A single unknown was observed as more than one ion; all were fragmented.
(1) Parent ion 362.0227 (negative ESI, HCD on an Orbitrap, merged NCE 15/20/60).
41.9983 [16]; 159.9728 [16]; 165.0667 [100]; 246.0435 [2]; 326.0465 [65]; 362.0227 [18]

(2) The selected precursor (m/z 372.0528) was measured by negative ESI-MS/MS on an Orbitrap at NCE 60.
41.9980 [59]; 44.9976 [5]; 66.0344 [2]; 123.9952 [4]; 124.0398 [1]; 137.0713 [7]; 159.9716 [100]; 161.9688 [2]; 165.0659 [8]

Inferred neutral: 327.0533 from 362.0227 as [M+Cl]-; 327.0546 from 372.0528 as [M+HCOO]-
{"formula": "C14H15Cl2N3O2", "fragments": "from the [M+Cl]- precursor, 326.0465 C14H14Cl2N3O2-, 165.0667 C8H9N2O2-, 159.9728 C6H4Cl2N-, 41.9983 CNO-", "smiles": "Cn1cccc1C(O)CNC(=O)Nc1ccc(Cl)c(Cl)c1"}
